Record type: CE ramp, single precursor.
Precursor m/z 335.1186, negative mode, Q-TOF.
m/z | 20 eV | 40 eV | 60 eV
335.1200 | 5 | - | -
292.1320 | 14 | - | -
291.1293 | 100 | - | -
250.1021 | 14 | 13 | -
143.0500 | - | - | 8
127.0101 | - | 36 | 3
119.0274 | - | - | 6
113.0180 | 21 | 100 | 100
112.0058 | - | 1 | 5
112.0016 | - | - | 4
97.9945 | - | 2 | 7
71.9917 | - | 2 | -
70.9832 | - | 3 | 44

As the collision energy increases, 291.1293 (C14H19N4OS-) gives way to 113.0180 (C4H5N2S-) as the dominant ion.
Q: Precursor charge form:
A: [M-H]-
Q: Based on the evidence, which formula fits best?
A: C15H20N4O3S
Q: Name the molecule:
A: 2-({2-[(1,3,5-trimethyl-1H-pyrazol-4-yl)methyl]propanamido}methyl)-1,3-thiazole-4-carboxylic acid
Q: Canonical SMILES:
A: Cc1nn(C)c(C)c1CC(C)C(=O)NCc1nc(C(=O)O)cs1
